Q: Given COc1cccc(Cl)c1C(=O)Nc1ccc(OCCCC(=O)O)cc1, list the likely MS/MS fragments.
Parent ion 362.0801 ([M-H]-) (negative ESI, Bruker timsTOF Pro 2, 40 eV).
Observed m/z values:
strong (>30%): 225.0431
medium (5-30%): 107.0364 107.0404 134.0263 197.0459 244.0177 261.0177
CCS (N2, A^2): 176.5
